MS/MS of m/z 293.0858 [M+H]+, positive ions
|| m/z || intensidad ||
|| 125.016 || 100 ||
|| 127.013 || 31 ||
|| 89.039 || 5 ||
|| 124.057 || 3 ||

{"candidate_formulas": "C12H15ClF2N2O2 (-1.7 ppm), C15H14ClFN2O (+2.2 ppm), C10H17ClN4O2S (+8.4 ppm), C18H10F2N2 (-9.2 ppm); 45 CHNOPSFCl formulas within 10 ppm", "formula": "C15H14ClFN2O", "fragments": "89.039 C7H5+", "groups": "amide, secondary amine, benzene ring, aryl fluoride, aryl chloride", "smiles": "O=C(CNCc1ccccc1Cl)Nc1cccc(F)c1", "instrument": "Bruker timsTOF Pro 2", "collision_energy": "40 eV", "ccs": "170.4"}
